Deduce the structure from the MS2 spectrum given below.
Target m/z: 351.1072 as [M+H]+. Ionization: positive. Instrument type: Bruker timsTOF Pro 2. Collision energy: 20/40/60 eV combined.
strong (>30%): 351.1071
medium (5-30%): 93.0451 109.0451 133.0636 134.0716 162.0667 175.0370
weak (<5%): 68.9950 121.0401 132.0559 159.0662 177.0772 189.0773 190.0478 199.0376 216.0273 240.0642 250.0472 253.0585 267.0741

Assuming [M+H]+, what neutral mass results? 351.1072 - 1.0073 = 350.0999 Da.
Taking C16H13F3N4O2 from the 106 candidates at 10 ppm (+2.5 ppm error, RDBE 11).
Major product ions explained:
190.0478 C8H7F3NO+, loss of C8H7N3O
175.0370 C8H6F3O+, loss of C8H8N4O
162.0667 C8H8N3O+, loss of C8H6F3NO
134.0716 C7H8N3+, loss of C9H6F3NO2
132.0559 C7H6N3+, loss of C9H8F3NO2
Suggested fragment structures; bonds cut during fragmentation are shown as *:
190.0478 *NCc1ccc(OC(F)(F)F)cc1
175.0370 *Cc1ccc(OC(F)(F)F)cc1
162.0667 *C(=O)c1ccc2nnc(C)n2c1
134.0716 *c1ccc2nnc(C)n2c1
Solution: 3-methyl-N-{[4-(trifluoromethoxy)phenyl]methyl}-[1,2,4]triazolo[4,3-a]pyridine-6-carboxamide (C16H13F3N4O2), SMILES Cc1nnc2ccc(C(=O)NCc3ccc(OC(F)(F)F)cc3)cn12.
